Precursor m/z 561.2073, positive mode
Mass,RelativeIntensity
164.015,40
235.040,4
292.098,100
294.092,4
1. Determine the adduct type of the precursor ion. [2M+Na]+
2. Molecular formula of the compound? C13H19NO3S
3. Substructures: carboxylic acid, amide, thiophene
4. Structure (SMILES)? Cc1ccsc1C(=O)NC(C)(C)C(C)(C)C(=O)O
5. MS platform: Bruker timsTOF Pro 2
6. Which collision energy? 40 eV
7. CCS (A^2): 227.7
